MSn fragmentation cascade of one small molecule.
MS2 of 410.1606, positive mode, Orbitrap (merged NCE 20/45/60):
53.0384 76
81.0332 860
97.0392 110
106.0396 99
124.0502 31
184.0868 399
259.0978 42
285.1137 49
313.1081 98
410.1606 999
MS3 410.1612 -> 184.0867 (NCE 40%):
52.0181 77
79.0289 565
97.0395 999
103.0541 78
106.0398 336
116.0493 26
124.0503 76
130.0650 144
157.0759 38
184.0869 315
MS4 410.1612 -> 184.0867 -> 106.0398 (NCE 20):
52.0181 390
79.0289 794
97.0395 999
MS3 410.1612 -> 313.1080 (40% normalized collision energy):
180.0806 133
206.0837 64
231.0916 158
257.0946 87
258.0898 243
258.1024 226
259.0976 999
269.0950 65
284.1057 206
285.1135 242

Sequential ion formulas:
C24H20N5O2+ -(C5H7NO)-> C19H13N4O+
How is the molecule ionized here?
[M+H]+
Neutral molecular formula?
C24H19N5O2
Name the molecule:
N-[(FURAN-2-YL)METHYL]-3-({2-PHENYLIMIDAZO[1,2-A]PYRAZIN-3-YL}AMINO)BENZAMIDE
Structural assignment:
c1ccc(CNC(=O)c2cccc(Nc3c(-c4ccccc4)nc4cnccn34)c2)o1
